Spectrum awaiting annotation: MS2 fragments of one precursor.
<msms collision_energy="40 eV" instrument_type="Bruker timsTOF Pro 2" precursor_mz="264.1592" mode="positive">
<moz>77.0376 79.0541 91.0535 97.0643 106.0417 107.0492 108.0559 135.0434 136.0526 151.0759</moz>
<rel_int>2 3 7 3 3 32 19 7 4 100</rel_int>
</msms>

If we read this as [M+H]+, the neutral should be 264.1592 - 1.0073 = 263.1519 Da.
formula_candidates=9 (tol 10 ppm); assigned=C15H21NO3; error=-0.8 ppm; rdbe=6
What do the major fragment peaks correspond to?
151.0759 C9H11O2+, loss of C6H11NO
136.0526 C8H8O2+, loss of C7H14NO
135.0434 C8H7O2+, loss of C7H15NO
108.0559 C7H8O+, loss of C8H14NO2
107.0492 C7H7O+, loss of C8H15NO2; hydroxybenzyl
106.0417 C7H6O+, loss of C8H16NO2
91.0535 C7H7+, loss of C8H15NO3; benzyl/tropylium
79.0541 C6H7+, loss of C9H15NO3
Substructure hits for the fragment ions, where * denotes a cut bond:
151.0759 *Cc1ccc(OC)c(OC)c1
136.0526 *c1ccc(OC)c(OC)c1
135.0434 *c1ccc(OC)c(OC)c1
Output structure COc1cc(CNC(=O)C2CC2(C)C)ccc1OC, formula C15H21NO3.
Remember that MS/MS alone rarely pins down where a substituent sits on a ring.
